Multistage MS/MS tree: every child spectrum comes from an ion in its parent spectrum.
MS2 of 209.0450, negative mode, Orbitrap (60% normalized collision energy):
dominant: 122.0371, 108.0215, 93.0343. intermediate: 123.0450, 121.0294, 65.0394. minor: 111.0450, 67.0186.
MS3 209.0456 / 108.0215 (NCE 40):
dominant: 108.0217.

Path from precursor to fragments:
C10H9O5-, minus C4H5O3 gives C6H4O2-
Question: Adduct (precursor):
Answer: [M-H]-
Question: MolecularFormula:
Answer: C10H10O5
Question: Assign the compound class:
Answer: Benzenoids > Benzene and substituted derivatives > Benzoic acids and derivatives
Question: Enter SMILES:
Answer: CC1OC(=O)c2c(O)ccc(O)c2C1O
Question: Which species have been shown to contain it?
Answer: Paraconiothyrium sporulosum
